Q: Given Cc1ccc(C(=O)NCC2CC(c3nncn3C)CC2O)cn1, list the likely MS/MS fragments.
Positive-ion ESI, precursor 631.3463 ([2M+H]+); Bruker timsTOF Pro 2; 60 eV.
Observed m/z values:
mz <- c(120.045, 162.104, 197.108, 298.166, 316.177)
intensity <- c(29, 100, 37, 82, 91)
ion <- c("C7H6NO+", "C9H12N3+", "C13H13N2+", "C16H20N5O+", "C16H22N5O2+")
CCS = 288.0
